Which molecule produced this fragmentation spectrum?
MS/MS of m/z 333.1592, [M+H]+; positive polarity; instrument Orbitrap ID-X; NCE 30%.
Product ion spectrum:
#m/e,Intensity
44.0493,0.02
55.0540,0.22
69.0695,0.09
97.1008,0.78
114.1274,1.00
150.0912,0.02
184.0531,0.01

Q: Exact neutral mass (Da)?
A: 332.1518
Q: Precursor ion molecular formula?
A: C13H25N4O4S+
Q: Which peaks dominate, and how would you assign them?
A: 114.1274 C7H16N+, 97.1008 C7H13+, 55.0540 C4H7+
Q: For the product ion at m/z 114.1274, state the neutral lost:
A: C6H9N3O4S
Q: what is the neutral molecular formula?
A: C13H24N4O4S
Q: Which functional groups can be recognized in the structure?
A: primary amine, sulfonamide, pyrimidine
Q: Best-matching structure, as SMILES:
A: CC(C)CC(C)(CN)NS(=O)(=O)c1cn(C)c(=O)n(C)c1=O
